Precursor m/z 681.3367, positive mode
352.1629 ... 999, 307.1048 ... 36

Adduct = [2M+Na]+
Formula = C18H23N3O3
Rdbe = 9
Smiles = Cc1cccc2c(C(=O)N3CCCC(NC(=O)N(C)C)C3)coc12
Name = 3,3-dimethyl-1-[1-(7-methyl-1-benzofuran-3-carbonyl)piperidin-3-yl]urea
Instrument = Bruker timsTOF Pro 2
Collision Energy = 40 eV
Ccs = 257.3
